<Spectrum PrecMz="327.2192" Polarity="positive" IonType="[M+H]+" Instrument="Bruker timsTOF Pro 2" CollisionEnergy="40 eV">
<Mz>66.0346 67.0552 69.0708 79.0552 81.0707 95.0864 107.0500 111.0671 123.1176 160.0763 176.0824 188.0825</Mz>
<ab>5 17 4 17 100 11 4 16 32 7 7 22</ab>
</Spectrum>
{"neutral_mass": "326.2107", "precursor_ion": "C19H27N4O+", "fragments": "188.0825 C10H10N3O+; 176.0824 C9H10N3O+; 123.1176 C9H15+; 111.0671 C4H7N4+; 95.0864 C7H11+; 81.0707 C6H9+; 79.0552 C6H7+; 67.0552 C5H7+", "formula": "C19H26N4O", "rdbe": "9", "groups": "secondary amine; benzene ring", "smiles": "CC1(C)C2CCCC2C1NCc1nc(COc2ccccc2)n[nH]1"}
